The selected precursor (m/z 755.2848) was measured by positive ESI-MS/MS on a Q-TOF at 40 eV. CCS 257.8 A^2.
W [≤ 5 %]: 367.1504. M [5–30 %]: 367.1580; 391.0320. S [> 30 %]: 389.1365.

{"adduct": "[2M+Na]+", "formula": "C15H22N6O3S", "precursor_ion": "C30H44N12NaO6S2+"}
